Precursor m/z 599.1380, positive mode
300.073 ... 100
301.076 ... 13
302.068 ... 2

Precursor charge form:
[2M+H]+
Neutral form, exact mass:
299.0650
Which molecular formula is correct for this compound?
C13H17NO3S2
Main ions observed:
300.073 C13H18NO3S2+
MS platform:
Bruker timsTOF Pro 2
Energy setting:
20 eV
Collision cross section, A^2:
222.8
